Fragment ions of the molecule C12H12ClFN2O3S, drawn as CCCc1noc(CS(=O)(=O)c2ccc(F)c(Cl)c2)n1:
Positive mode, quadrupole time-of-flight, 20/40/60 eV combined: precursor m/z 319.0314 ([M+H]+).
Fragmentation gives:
83.061: 24 C4H7N2+ / 84.068: 11 C4H8N2+ / 85.077: 93 C4H9N2+ / 86.060: 10
97.076: 19 C5H9N2+ / 98.084: 11 C5H10N2+ / 108.984: 26 C6H2Cl+ / 111.056: 9 C5H7N2O+
125.071: 23 C6H9N2O+ / 126.079: 43 C6H10N2O+ / 128.991: 100 C6H3ClF+ / 156.996: 34
176.957: 11 C6H3ClFOS+ / 192.952: 47 C6H3ClFO2S+ / 234.963: 8 / 319.032: 28 C12H13ClFN2O3S+
